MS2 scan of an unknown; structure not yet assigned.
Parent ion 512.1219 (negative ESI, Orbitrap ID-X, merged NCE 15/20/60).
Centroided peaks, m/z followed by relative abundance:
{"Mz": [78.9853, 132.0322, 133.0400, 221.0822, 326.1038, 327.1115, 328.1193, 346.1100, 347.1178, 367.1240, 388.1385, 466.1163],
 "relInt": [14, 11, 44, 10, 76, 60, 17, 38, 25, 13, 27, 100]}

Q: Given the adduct [M+HCOO]-, what is the neutral mass? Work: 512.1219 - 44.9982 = 467.1237 Da.
Elemental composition C20H20F3N5O3S (-0.4 ppm, RDBE 12), picked from 158 formulas within 5 ppm.
Main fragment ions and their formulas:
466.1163 C20H19F3N5O3S-, loss of formic acid from the adduct (CH2O2)
388.1385 C19H17F3N5O-, loss of C2H4O4S
78.9853 CH3O2S-, loss of C20H18F3N5O3
Substructures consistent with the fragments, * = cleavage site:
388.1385 *N(C)c1cccc(CNc2nc(Nc3ccc(O)cc3)ncc2C(F)(F)F)c1
78.9853 *S(C)(=O)=O
Compound: CN(c1cccc(CNc2nc(Nc3ccc(O)cc3)ncc2C(F)(F)F)c1)S(C)(=O)=O; Formula: C20H20F3N5O3S
